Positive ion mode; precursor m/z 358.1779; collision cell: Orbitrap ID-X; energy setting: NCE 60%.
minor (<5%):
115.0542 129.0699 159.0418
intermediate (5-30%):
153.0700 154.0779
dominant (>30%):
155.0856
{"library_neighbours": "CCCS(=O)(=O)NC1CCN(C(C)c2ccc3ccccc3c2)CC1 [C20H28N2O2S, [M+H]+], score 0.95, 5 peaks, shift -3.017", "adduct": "[M+H]+", "formula": "C22H22F3N", "fragments": "155.0856 C12H11+, 154.0779 C12H10+, 153.0700 C12H9+, 129.0699 C10H9+", "groups": "secondary amine; benzene ring; trifluoromethyl", "smiles": "CC(NCCCc1cccc(C(F)(F)F)c1)c1cccc2ccccc12", "name": "Cinacalcet"}
